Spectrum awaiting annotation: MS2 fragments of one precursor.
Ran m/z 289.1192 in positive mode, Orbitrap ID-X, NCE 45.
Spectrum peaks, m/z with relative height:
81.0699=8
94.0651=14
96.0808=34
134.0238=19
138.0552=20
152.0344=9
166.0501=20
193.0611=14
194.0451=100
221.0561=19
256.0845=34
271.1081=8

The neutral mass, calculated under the [M+H]+ assumption, is 289.1192 - 1.0073 = 288.1119 Da.
Neutral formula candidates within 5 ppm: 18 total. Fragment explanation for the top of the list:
C10H19F3N2O2S 0.0 ppm, 62%
C8H16N8O2S +0.8 ppm, 38%
C7H18ClFN6O3 +2.2 ppm, 60%
C15H16N2O4 +3.2 ppm, 100%
C13H18F2N2OS +3.9 ppm, 87%
Discriminating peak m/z 138.0552: C15H16N2O4 explains as C7H8NO2+; C13H18F2N2OS has no candidate.
Chosen: C15H16N2O4. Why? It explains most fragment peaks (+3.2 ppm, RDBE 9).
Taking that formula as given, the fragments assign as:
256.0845 C14H12N2O3+, loss of CH5O
221.0561 C10H9N2O4+, loss of isoprene (C5H8)
194.0451 C9H8NO4+, loss of C6H9N
193.0611 C9H9N2O3+, loss of C6H8O
166.0501 C8H8NO3+, loss of C7H9NO
138.0552 C7H8NO2+, loss of C8H9NO2
134.0238 C7H4NO2+, loss of C8H13NO2
96.0808 C6H10N+, loss of C9H7NO4
94.0651 C6H8N+, loss of C9H9NO4
Final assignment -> Oxotomaymycin, C15H16N2O4, CC=C1CC2C(=O)Nc3cc(O)c(OC)cc3C(=O)N2C1
Biosynthetic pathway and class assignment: Alkaloids / Anthranilic acid alkaloids
